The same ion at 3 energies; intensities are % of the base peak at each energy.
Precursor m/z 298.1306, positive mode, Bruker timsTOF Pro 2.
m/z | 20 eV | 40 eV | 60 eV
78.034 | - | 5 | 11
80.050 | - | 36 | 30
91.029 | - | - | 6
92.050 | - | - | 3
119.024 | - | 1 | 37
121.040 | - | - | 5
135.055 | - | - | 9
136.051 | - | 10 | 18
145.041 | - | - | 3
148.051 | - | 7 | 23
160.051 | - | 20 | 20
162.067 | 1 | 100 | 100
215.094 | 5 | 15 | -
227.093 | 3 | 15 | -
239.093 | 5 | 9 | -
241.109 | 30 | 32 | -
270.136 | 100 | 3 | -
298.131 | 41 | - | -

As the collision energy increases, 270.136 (C14H16N5O+) gives way to 162.067 (C8H8N3O+) as the dominant ion.
ADDUCT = [M+H]+
FRAGMENTS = 270.136 C14H16N5O+; 241.109 C13H13N4O+; 227.093 C12H11N4O+; 215.094 C11H11N4O+; 162.067 C8H8N3O+; 160.051 C8H6N3O+; 148.051 C7H6N3O+; 136.051 C6H6N3O+
FORMULA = C15H15N5O2
SMILES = O=C1CN(c2ccc(NC(=O)c3ccccn3)cn2)CCN1
